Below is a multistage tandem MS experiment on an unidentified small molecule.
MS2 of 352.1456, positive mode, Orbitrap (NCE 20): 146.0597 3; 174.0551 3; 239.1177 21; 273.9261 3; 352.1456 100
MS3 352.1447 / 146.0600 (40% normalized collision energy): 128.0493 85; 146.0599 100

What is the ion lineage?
C20H19FN3O2+, minus C11H11FN2O gives C9H8NO+
1. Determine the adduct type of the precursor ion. [M+H]+
2. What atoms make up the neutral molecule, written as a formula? C20H18FN3O2
3. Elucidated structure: O=C(c1ccc2ccccc2n1)N1CCC(COc2ccc(F)cn2)C1
4. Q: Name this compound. 2-(3-{[(5-fluoropyridin-2-yl)oxy]methyl}pyrrolidine-1-carbonyl)quinoline
